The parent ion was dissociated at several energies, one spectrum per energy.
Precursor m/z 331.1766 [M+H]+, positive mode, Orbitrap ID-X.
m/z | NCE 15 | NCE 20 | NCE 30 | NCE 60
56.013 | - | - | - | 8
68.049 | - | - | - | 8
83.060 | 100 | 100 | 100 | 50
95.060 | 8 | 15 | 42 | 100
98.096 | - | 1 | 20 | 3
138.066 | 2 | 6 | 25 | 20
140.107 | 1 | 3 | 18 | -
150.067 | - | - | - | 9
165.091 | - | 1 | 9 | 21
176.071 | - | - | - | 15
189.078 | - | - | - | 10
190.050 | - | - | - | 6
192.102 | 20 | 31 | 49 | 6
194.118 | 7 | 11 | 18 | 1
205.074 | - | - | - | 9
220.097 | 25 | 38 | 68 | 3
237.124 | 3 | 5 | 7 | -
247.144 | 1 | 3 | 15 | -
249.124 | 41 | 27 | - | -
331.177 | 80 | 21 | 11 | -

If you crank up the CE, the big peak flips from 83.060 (C4H7N2+) to 95.060 (C5H7N2+).
- What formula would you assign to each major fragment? 249.124 C13H17N2O3+; 220.097 C12H14NO3+; 194.118 C11H16NO2+; 192.102 C11H14NO2+; 176.071 C10H10NO2+; 165.091 C10H13O2+; 138.066 C6H8N3O+; 95.060 C5H7N2+
- Predicted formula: C17H22N4O3
- Translate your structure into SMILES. COc1cc2c(cc1OC)CN(C(=O)NCc1cn[nH]c1C)CC2
